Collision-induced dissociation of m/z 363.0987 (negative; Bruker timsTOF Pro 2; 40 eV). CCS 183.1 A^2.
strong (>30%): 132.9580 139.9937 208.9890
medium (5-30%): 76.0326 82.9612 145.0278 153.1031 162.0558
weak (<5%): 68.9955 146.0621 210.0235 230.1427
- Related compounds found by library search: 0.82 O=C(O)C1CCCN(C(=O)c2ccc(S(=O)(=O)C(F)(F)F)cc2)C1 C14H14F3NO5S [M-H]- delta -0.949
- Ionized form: [M-H]-
- Formulas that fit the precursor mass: C20H22ClFOS (-1.1 ppm), C10H14F2N8O5 (+1.2 ppm), C15H19F3N2O3S (-2.4 ppm), C23H18ClFO (+8.1 ppm); 130 CHNOPSFCl formulas within 10 ppm
- Neutral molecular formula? C15H19F3N2O3S
- What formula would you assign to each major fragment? 210.0235 C9H8NO3S-; 208.9890 C7H4F3O2S-; 153.1031 C8H13N2O-; 139.9937 C6H4O2S-; 132.9580 CF3O2S-
- Candidate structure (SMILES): CC(N)C1CCCCN1C(=O)c1ccc(S(=O)(=O)C(F)(F)F)cc1
